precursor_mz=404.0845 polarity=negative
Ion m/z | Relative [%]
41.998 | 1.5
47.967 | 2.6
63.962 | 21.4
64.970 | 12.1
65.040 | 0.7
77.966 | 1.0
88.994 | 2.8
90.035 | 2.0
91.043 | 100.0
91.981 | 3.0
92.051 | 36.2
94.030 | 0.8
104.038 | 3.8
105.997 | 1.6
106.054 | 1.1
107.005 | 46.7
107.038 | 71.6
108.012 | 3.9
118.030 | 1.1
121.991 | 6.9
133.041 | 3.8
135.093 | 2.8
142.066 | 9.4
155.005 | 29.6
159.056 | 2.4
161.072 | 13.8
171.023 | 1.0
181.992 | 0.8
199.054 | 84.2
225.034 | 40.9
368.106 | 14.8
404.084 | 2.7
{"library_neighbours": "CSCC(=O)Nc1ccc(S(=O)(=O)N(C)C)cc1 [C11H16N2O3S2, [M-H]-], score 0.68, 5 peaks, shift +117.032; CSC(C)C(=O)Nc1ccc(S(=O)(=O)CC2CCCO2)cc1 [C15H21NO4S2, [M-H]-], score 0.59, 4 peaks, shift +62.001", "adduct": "[M+Cl]-", "neutral_mass": "369.1147", "formula": "C19H19N3O3S", "rdbe": "12", "groups": "sulfonamide, urea, benzene ring", "smiles": "CCNS(=O)(=O)c1ccc(NC(=O)Nc2cccc3ccccc23)cc1", "instrument": "Orbitrap ID-X, MSn scans merged into one pseudo-MS2", "collision_energy": "NCE 15/20/40/60 merged"}
